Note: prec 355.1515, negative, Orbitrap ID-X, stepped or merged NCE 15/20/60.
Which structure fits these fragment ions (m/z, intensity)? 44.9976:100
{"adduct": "[M+HCOO]-", "formula": "C15H22N2O5", "smiles": "COC(=O)C1CC(O)CN1C(=O)C(c1cc(C)no1)C(C)C"}
